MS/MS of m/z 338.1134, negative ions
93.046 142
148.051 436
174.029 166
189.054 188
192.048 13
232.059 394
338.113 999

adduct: [M-H]-
neutral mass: 339.1195
formula: C16H16F3N3O2
smiles: COC(C(=O)N1CCc2nc[nH]c2C1)c1ccccc1C(F)(F)F
name: 1-{3H,4H,5H,6H,7H-imidazo[4,5-c]pyridin-5-yl}-2-methoxy-2-[2-(trifluoromethyl)phenyl]ethan-1-one
instrument: Bruker timsTOF Pro 2
collision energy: 20 eV
ccs: 170.8
